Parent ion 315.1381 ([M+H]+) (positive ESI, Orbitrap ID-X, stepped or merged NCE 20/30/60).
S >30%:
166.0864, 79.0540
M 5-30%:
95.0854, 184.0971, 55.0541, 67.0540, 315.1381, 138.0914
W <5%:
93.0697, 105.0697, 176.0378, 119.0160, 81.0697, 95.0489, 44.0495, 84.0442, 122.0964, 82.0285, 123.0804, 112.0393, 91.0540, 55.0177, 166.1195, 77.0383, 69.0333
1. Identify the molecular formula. C14H22N2O4S
2. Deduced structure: CN(C(=O)N1CC2C3CCC(O3)C2C1)C1CCS(=O)(=O)C1
